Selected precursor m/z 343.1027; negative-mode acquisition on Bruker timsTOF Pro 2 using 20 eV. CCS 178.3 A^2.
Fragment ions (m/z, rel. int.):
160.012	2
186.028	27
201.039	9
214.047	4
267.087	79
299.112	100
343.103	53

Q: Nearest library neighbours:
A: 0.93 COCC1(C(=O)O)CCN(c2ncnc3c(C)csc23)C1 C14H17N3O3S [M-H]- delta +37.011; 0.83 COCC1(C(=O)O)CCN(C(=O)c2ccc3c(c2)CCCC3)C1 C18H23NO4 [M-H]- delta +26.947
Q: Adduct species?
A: [M-H]-
Q: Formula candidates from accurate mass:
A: C14H15F3N4O3 (+1.0 ppm), C14H23F3O2S2 (+2.4 ppm), C22H17ClN2 (+5.7 ppm), C12H15ClF2N8 (+6.8 ppm); 82 CHNOPSFCl formulas within 10 ppm
Q: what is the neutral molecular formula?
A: C14H15F3N4O3
Q: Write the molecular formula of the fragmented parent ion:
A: C14H14F3N4O3-
Q: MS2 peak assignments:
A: 299.112 C13H14F3N4O-, 267.087 C12H10F3N4-, 201.039 C7H4F3N4-, 186.028 C7H3F3N3-
Q: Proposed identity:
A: 3-(methoxymethyl)-1-[2-(trifluoromethyl)pyrazolo[1,5-a]pyrazin-4-yl]pyrrolidine-3-carboxylic acid
Q: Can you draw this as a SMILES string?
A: COCC1(C(=O)O)CCN(c2nccn3nc(C(F)(F)F)cc23)C1
